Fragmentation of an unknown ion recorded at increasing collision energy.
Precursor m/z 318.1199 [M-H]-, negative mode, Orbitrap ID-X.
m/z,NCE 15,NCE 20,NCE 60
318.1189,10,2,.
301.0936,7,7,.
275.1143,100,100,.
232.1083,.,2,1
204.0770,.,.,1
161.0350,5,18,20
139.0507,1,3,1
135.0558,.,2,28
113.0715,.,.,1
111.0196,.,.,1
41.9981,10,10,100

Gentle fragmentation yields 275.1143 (C13H15N4O3-) as the main ion, while stronger fragmentation makes 41.9981 (CNO-) the main ion.
FRAGMENTS: 275.1143 C13H15N4O3-; 161.0350 C8H5N2O2-; 135.0558 C7H7N2O-; 41.9981 CNO-
FORMULA: C14H17N5O4
SMILES: NC(=O)NC(=O)c1cccc(NC(=O)CN2CCCNC2=O)c1
